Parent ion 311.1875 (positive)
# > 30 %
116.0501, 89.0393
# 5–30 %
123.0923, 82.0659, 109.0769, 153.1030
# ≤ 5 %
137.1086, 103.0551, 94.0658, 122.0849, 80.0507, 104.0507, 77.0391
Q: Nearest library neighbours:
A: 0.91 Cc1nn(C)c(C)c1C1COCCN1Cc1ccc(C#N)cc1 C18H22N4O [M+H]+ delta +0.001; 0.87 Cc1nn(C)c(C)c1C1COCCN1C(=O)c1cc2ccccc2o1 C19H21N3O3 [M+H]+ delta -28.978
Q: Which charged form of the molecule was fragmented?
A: [M+H]+
Q: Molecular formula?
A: C18H22N4O
Q: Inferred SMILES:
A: Cc1c(C2COCCN2Cc2cccc(C#N)c2)c(C)nn1C
Q: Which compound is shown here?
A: 3-{[3-(1,3,5-trimethyl-1H-pyrazol-4-yl)morpholin-4-yl]methyl}benzonitrile
Q: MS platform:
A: Bruker timsTOF Pro 2
Q: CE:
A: 60 eV
Q: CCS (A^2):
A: 176.9
